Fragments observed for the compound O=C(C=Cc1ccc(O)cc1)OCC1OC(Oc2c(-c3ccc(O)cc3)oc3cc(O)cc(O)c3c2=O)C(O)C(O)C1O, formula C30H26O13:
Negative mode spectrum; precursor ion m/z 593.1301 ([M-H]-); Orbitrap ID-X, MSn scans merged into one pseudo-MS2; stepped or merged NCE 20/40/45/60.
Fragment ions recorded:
intense [>30%]: 227.034 / 255.029 / 284.031 / 285.039
moderate [5-30%]: 117.035 / 145.029 / 211.040 / 256.037
